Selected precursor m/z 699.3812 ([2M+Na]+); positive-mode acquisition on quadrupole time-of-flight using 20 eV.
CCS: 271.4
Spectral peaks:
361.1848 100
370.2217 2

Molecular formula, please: C16H26N4O4
